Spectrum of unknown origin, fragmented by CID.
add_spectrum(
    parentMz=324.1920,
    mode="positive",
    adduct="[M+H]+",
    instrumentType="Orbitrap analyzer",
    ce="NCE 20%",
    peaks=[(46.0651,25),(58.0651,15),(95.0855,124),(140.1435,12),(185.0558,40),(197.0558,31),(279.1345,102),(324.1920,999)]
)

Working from [M+H]+: M = 324.1920 - 1.0073 = 323.1847 Da.
For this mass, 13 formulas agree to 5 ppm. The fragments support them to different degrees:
C16H25N3O4 +0.7 ppm, 100%
C16H31ClFNS -0.8 ppm, 89%
C14H27F2N3OS +1.3 ppm, 100%
C9H25N9O2S -1.4 ppm, 80%
Fragment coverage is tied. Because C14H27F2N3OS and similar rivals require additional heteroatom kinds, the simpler C16H25N3O4 is chosen (+0.7 ppm; RDBE 6).
Peak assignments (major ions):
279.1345 C14H19N2O4+, loss of dimethylamine or ethylamine (C2H7N)
197.0558 C8H9N2O4+, loss of C8H17N
185.0558 C7H9N2O4+, loss of C9H17N
95.0855 C7H11+, loss of C9H15N3O4
Substructure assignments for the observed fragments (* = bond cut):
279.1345 *CC1(CNC(=O)c2cc(C(=O)OCC)no2)CCCC1
197.0558 *CNC(=O)c1cc(C(=O)OCC)no1
185.0558 *NC(=O)c1cc(C(=O)OCC)no1
95.0855 *CC1(C*)CCCC1
Pretty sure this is CCOC(=O)c1cc(C(=O)NCC2(CN(C)C)CCCC2)on1 - formula checks out as C16H25N3O4.
